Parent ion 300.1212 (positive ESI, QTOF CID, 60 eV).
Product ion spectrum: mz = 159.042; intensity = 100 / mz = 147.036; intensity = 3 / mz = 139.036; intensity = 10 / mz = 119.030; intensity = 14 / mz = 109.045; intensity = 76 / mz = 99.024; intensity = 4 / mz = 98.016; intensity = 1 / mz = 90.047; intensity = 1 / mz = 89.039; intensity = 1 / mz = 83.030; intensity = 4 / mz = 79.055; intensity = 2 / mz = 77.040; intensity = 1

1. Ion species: [M+H]+
2. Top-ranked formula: C15H16F3NO2
3. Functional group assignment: carboxylic acid; tertiary amine; benzene ring; pyrrolidine; trifluoromethyl
4. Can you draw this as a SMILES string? O=C(O)C1CC2CCC1N2Cc1cccc(C(F)(F)F)c1
